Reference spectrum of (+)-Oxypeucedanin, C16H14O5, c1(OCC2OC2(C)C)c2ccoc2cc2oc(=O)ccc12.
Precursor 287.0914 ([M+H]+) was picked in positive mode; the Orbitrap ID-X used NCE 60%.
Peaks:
59.0488: 100.0 (C3H7O+)
147.0436: 59.3
203.0335: 29.1 (C11H7O4+)
131.0487: 23.6
57.0696: 16.4 (C4H9+)
159.0436: 14.2 (C10H7O2+)
91.0538: 10.9
41.0384: 9.1 (C3H5+)
